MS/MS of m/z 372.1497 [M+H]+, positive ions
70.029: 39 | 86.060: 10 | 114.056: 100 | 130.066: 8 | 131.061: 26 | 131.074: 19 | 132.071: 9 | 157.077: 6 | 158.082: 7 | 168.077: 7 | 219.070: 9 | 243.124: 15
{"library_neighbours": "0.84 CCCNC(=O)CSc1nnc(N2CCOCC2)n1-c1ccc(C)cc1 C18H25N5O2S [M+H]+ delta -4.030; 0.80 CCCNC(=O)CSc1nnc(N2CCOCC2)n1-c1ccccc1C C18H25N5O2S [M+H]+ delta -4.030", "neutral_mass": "371.1416", "formula": "C18H21N5O2S", "fragments": "243.124 C13H15N4O+, 86.060 C4H8NO+, 70.029 C3H4NO+", "rdbe": "11", "smiles": "c1(N2CCOCC2)nnc(SCC(=O)NCC#C)n1-c1ccccc1C", "instrument": "Bruker timsTOF Pro 2", "collision_energy": "60 eV", "ccs": "189.3"}
